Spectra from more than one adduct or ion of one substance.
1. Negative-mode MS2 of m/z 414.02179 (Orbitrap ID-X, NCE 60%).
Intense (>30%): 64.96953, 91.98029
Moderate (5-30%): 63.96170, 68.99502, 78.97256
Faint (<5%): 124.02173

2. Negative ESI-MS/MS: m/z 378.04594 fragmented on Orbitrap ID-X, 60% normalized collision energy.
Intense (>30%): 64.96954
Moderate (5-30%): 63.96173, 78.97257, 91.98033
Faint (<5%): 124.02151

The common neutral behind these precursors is 379.0524 from 414.02179 as [M+Cl]-; 379.0532 from 378.04594 as [M-H]-.
Which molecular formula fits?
C15H16F3NO3S2
Enter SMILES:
COC(CNS(=O)(=O)Cc1ccc(C(F)(F)F)cc1)c1ccsc1
